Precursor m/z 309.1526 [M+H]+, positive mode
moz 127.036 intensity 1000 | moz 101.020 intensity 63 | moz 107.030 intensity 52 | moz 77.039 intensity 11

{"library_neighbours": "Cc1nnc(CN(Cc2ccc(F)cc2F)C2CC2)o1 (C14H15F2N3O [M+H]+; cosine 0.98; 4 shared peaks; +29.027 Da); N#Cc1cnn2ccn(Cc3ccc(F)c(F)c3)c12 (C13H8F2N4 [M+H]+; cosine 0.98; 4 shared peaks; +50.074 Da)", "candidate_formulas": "C15H18F2N4O (+1.5 ppm), C13H23F2N2O2P (-3.9 ppm), C16H27Cl2F (-6.7 ppm); 27 CHNOPSFCl formulas within 10 ppm", "formula": "C15H18F2N4O", "rdbe": "8", "smiles": "CN(C)c1noc(CN(Cc2ccc(F)cc2F)C2CC2)n1", "name": "5-({cyclopropyl[(2,4-difluorophenyl)methyl]amino}methyl)-N,N-dimethyl-1,2,4-oxadiazol-3-amine", "instrument": "Bruker timsTOF Pro 2", "collision_energy": "60 eV", "ccs": "165.1"}
